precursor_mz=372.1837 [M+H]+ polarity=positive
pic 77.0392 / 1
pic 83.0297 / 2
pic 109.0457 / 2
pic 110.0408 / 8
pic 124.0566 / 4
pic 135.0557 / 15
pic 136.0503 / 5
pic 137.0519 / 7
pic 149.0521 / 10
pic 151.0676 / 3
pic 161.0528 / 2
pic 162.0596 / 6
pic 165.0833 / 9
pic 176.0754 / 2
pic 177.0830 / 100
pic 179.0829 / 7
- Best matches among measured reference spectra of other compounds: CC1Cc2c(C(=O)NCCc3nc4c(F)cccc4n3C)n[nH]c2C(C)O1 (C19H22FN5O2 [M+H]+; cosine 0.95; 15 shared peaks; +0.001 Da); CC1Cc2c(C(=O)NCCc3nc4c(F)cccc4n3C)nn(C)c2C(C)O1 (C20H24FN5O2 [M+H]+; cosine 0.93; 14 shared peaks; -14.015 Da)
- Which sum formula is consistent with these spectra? C19H22FN5O2
- Label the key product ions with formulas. 179.0829 C9H11N2O2+; 177.0830 C10H10FN2+; 165.0833 C9H10FN2+; 162.0596 C9H7FN2+; 149.0521 C8H6FN2+; 137.0519 C7H6FN2+; 136.0503 C6H6N3O+; 135.0557 C7H7N2O+
- Contained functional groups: amide, benzene ring, imidazole, pyrazole, aryl fluoride
- Annotation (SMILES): C(CNC(=O)c1n[nH]c2c1CC(C)OC2C)c1nc2ccc(F)cc2n1C
- Instrument: Bruker timsTOF Pro 2
- Which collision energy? 60 eV
- CCS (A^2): 192.9
